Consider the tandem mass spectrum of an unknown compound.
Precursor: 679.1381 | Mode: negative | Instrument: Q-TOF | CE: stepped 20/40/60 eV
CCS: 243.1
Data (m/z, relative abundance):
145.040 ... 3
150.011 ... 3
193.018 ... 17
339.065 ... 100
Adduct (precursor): [2M-H]-. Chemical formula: C17H13ClN4O2. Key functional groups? amide; benzene ring; indole; imidazole; aryl chloride. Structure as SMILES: O=C(NCc1ccc2[nH]c(=O)[nH]c2c1)c1cc2ccc(Cl)cc2[nH]1. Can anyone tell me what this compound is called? 6-chloro-N-[(2-oxo-2,3-dihydro-1H-1,3-benzodiazol-5-yl)methyl]-1H-indole-2-carboxamide.
